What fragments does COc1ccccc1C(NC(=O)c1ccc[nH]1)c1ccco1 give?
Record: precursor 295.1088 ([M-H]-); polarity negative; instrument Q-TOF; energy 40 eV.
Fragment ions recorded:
mz: 66.035,77.041,91.031,94.030,109.042,118.029,142.066,143.051,154.066,157.055,157.067,158.060,169.054,170.061,171.045,172.041,184.077,186.056,202.087,233.071
INTENSITY: 3,6,4,62,8,100,78,6,4,3,7,23,22,57,6,6,23,44,72,2
ion: C4H4N-,C6H5-,C5H3N2-,C5H4NO-,C5H5N2O-,-,C10H8N-,C10H7O-,C11H8N-,C10H7NO-,C11H9O-,C10H8NO-,C11H7NO-,C11H8NO-,C11H7O2-,C10H6NO2-,C12H10NO-,C11H8NO2-,C12H12NO2-,C15H9N2O-
